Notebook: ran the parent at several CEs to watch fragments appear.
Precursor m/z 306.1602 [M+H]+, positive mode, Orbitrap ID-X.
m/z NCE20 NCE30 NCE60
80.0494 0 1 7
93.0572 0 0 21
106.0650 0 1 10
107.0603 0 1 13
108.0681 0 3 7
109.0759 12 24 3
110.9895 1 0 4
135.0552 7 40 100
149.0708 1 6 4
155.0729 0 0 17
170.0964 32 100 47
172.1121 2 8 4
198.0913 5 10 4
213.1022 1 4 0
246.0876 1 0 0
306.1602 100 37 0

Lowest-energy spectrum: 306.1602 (C19H20N3O+) on top. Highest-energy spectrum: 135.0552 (C7H7N2O+) on top.
- For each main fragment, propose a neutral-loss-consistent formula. 170.0964 C12H12N+; 155.0729 C11H9N+; 135.0552 C7H7N2O+; 109.0759 C6H9N2+; 107.0603 C6H7N2+; 93.0572 C6H7N+
- What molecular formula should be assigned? C19H19N3O
- SMILES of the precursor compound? Cc1ccc(-n2cccc2CC(=O)NCc2ccncc2)cc1
- Which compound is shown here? 2-[1-(4-METHYLPHENYL)-1H-PYRROL-2-YL]-N-[(PYRIDIN-4-YL)METHYL]ACETAMIDE
